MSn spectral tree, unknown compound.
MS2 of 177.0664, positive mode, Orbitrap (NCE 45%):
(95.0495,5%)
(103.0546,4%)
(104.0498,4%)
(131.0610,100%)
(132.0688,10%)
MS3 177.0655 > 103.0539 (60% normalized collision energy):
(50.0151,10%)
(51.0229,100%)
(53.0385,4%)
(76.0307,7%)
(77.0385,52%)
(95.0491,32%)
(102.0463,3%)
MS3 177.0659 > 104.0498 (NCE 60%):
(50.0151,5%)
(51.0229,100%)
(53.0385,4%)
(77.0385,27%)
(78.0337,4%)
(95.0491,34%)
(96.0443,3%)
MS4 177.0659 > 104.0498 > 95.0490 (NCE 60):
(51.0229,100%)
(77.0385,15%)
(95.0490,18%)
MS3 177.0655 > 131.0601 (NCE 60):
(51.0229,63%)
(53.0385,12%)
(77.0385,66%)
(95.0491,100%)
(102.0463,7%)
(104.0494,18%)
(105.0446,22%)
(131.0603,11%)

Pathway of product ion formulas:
C9H9N2O2+ -(CH2O2)-> C8H7N2+
How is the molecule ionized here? [M+H]+. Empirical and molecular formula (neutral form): C9H8N2O2. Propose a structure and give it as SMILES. O=C(O)Cc1ccc2cn[nH]c2c1. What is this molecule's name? 2-(1H-indazol-6-yl)acetic acid.
